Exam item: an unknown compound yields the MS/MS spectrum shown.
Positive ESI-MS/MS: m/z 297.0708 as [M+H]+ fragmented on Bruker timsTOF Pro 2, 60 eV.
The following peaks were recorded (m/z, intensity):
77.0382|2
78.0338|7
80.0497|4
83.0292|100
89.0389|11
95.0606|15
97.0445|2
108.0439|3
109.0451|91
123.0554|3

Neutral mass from [M+H]+: 297.0708 - 1.0073 = 296.0635 Da.
Mass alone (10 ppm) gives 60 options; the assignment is C13H13FN2O3S, error +1.5 ppm, RDBE 8.
Subformula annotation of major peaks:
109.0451 C7H6F+, loss of C6H8N2O3S; fluorobenzyl
108.0439 C6H6NO+, loss of C7H8FNO2S
95.0606 C5H7N2+, loss of C8H7FO3S
89.0389 C7H5+, loss of C6H9FN2O3S
80.0497 C5H6N+, loss of C8H8FNO3S
78.0338 C5H4N+, loss of C8H10FNO3S
So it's c1cc(S(=O)(=O)Nc2nocc2C2CC2)cc(F)c1C, which fits C13H13FN2O3S.
